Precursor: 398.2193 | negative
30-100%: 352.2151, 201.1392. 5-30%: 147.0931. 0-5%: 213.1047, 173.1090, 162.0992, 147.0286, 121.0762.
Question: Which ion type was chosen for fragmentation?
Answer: [M+HCOO]-
Question: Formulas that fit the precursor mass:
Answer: C20H35NS2 (0.0 ppm), C20H27N5O (-1.3 ppm), C17H33F2NO2S (+3.1 ppm), C13H32N5O4P (+5.4 ppm); 22 CHNOPSFCl formulas within 10 ppm
Question: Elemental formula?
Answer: C20H27N5O
Question: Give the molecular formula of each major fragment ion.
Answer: 352.2151 C20H26N5O-, 201.1392 C13H17N2-, 173.1090 C11H13N2-, 147.0931 C9H11N2-, 121.0762 C7H9N2-
Question: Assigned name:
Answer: 1-(1-cyclobutyl-1H-pyrazol-5-yl)-N-[(1,3-dimethyl-1H-pyrazol-4-yl)methyl]bicyclo[2.1.1]hexane-5-carboxamide
Question: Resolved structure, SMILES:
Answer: Cc1nn(C)cc1CNC(=O)C1C2CCC1(c1ccnn1C1CCC1)C2
Question: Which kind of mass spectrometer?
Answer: Bruker timsTOF Pro 2
Question: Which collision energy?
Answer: 40 eV
Question: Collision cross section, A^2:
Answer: 198.5
